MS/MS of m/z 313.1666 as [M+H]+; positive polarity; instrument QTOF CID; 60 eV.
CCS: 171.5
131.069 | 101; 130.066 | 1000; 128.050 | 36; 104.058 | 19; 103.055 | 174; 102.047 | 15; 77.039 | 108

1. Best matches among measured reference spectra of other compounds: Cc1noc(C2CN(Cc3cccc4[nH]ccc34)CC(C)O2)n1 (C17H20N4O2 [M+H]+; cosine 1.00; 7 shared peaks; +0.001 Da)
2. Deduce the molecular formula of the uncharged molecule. C17H20N4O2
3. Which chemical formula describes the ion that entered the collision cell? C17H21N4O2+
4. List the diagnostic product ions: 77.039 = phenyl
5. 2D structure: C1(c2nc(C)no2)CCC(CNCc2cccc3[nH]ccc23)O1
